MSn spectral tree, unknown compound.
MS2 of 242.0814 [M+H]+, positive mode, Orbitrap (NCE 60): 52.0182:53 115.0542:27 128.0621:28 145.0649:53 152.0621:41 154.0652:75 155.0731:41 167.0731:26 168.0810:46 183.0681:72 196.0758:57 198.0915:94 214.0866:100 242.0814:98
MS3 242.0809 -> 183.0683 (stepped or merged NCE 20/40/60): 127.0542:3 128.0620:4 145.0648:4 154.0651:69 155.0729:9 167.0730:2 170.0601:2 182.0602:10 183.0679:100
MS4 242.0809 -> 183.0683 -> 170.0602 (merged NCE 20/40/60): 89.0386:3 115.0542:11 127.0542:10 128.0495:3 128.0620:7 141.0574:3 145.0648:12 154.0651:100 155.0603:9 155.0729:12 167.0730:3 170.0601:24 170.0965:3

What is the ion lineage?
C14H12NO3+ -(C2H3O2)-> C12H9NO+ -(CH)-> C11H8NO+
Q: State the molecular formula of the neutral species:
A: C14H11NO3
Q: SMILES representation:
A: c1(-c2cncc(C(=O)O)c2)ccc2c(c1)CCO2
